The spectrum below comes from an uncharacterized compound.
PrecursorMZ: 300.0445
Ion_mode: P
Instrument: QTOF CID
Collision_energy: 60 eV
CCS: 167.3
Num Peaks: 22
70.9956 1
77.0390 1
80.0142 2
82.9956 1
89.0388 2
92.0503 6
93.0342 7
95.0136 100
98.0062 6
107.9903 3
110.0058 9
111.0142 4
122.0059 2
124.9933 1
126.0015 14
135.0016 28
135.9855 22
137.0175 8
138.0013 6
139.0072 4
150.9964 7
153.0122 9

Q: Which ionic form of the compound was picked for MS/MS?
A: [M+H]+
Q: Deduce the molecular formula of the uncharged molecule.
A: C14H9N3O3S
Q: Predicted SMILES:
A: O=c1c2sccc2ncn1Cc1cc(-c2ccco2)on1
